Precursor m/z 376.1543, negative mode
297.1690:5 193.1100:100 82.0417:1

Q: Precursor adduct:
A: [M+Cl]-
Q: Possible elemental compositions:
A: C18H23N5O2 (-0.8 ppm), C16H22F3N5 (+6.4 ppm), C18H28FNO2S (+7.1 ppm), C12H25F2N5O4 (-7.5 ppm), C13H29ClFN5S (+9.6 ppm); 29 CHNOPSFCl formulas within 10 ppm
Q: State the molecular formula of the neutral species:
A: C18H23N5O2
Q: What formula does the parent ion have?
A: C18H23ClN5O2-
Q: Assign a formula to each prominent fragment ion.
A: 193.1100 C9H13N4O-
Q: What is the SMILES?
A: NC(=O)N1CCCC(C(=O)Nc2ccnn2CCc2ccccc2)C1
Q: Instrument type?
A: Bruker timsTOF Pro 2
Q: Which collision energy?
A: 40 eV
Q: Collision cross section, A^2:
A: 187.8
